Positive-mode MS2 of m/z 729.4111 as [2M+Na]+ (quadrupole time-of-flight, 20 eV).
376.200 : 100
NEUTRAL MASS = 353.2103
FORMULA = C21H27N3O2
